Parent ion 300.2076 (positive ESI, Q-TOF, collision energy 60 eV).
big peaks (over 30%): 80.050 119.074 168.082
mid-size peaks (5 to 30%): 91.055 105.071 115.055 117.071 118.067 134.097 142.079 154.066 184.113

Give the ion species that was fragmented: [M+H]+. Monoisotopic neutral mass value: 299.1998. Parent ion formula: C18H26N3O+. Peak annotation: 168.082 C12H10N+, 119.074 C8H9N+, 80.050 C5H6N+. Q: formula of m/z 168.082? C12H10N+. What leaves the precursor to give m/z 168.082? C6H16N2O. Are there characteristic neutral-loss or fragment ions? 91.055 = benzyl/tropylium. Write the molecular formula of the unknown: C18H25N3O. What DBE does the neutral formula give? 8. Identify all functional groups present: secondary amine, tertiary amine, benzene ring, morpholine. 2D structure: Cc1ccc(C(CNCc2cc[nH]c2)N2CCOCC2)cc1. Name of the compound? [2-(4-methylphenyl)-2-(morpholin-4-yl)ethyl][(1H-pyrrol-3-yl)methyl]amine.
